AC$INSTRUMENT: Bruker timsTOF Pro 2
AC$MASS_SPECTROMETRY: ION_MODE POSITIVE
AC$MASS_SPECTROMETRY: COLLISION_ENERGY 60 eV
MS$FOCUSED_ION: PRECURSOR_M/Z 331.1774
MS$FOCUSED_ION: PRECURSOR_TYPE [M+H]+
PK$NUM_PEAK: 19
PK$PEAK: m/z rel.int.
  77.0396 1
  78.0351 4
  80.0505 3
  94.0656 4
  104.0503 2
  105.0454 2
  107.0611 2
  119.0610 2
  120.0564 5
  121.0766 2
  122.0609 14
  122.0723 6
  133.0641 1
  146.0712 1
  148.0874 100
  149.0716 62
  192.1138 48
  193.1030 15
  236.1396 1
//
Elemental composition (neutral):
C17H22N4O3
Canonical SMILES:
N(CCn1ccccc1=O)C(=O)c1nn(C)c2c1CC(C)OC2C
